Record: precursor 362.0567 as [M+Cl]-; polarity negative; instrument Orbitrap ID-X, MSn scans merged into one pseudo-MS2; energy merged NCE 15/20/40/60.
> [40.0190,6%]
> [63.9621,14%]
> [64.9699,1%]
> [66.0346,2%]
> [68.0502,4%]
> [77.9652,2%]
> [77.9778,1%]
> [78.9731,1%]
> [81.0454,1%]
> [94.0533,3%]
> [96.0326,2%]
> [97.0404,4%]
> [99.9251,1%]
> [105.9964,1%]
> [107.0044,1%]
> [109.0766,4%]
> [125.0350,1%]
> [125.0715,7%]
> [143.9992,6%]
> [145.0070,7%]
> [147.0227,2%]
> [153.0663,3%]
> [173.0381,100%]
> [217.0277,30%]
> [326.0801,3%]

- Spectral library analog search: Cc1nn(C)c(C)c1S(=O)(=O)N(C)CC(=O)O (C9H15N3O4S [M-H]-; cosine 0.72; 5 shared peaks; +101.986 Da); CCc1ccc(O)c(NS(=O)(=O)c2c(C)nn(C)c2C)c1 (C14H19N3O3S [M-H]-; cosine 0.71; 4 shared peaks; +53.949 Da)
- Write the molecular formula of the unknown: C13H17N3O5S
- What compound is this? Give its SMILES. CCN1C=C(C(=O)OCc2c(C)noc2C)C(C)=NS1(=O)=O
- What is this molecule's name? (3,5-DIMETHYL-4-ISOXAZOLYL)METHYL 2-ETHYL-5-METHYL-2H-1,2,6-THIADIAZINE-4-CARBOXYLATE 1,1-DIOXIDE
